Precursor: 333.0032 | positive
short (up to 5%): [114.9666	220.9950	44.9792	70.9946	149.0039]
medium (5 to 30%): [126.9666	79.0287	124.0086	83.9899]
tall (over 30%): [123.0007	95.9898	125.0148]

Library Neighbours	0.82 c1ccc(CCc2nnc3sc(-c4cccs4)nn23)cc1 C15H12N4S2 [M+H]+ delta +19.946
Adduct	[M+H]+
Candidate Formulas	C14H9ClN4S2 (+0.6 ppm), C11H9F5O2S2 (-1.5 ppm), C19H8O2S2 (-2.0 ppm), C12H10Cl2N2O5 (-2.3 ppm), C11H16Cl2FO2PS (-3.2 ppm); 52 CHNOPSFCl formulas within 5 ppm
Formula	C14H9ClN4S2
Fragments	220.9950 C8H5N4S2+, 125.0148 C7H6Cl+
Diagnostic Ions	125.0148 = chlorobenzyl
Groups	benzene ring, thiophene, aryl chloride
Smiles	c1cc(Cl)ccc1Cc1nnc2sc(-c3cccs3)nn12
Instrument	Orbitrap ID-X
Collision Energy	60% (normalized)
